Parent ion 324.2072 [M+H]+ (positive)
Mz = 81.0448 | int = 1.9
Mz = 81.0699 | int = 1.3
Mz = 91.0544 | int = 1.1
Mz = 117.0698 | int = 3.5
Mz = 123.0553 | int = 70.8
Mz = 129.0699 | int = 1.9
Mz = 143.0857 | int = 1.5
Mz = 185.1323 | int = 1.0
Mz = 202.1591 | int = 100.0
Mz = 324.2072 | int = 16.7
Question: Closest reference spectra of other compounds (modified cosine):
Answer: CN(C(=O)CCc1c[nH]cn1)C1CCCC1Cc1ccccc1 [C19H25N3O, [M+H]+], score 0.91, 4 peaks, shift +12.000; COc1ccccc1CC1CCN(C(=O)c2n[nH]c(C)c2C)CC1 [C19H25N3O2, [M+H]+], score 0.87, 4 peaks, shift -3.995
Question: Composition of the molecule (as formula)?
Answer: C20H25N3O
Question: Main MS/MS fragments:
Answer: 202.1591 C14H20N+; 123.0553 C6H7N2O+; 117.0698 C9H9+
Question: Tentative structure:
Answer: O=C(CCc1ncc[nH]1)N1C2CCC1CC(Cc1ccccc1)C2
Question: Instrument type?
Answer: Orbitrap ID-X
Question: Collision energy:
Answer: NCE 30%
